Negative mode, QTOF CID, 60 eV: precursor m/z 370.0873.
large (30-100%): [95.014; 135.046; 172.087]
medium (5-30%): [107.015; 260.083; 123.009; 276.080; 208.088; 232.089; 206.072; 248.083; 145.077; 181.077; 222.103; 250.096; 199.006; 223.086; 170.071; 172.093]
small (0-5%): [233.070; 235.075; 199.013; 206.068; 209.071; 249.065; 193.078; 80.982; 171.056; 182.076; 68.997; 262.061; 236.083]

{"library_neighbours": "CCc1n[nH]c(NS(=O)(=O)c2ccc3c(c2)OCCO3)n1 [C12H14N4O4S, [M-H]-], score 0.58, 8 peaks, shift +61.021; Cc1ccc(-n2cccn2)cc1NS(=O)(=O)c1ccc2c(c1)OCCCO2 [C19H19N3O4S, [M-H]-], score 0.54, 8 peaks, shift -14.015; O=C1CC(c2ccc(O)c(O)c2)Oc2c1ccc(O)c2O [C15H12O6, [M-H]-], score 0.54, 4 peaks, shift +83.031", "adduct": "[M-H]-", "candidate_formulas": "C18H17N3O4S (+1.6 ppm), C21H13F4NO (+3.4 ppm), C13H23FNO6PS (-5.9 ppm); 125 CHNOPSFCl formulas within 10 ppm", "formula": "C18H17N3O4S", "rdbe": "12", "smiles": "Cc1ccc(-n2cccn2)cc1NS(=O)(=O)c1ccc2c(c1)OCCO2"}
